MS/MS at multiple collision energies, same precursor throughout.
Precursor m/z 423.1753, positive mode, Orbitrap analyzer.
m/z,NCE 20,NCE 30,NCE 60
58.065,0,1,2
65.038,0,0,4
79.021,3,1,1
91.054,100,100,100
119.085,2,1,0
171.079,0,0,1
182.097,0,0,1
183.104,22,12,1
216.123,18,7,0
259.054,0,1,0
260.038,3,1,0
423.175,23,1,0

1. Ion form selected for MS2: [M+H]+
2. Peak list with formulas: 91.054 C7H7+
3. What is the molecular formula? C24H26N2O3S
4. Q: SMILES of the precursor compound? c1(NS(=O)(=O)c2ccc(C(=O)N(CCCC)Cc3ccccc3)cc2)ccccc1
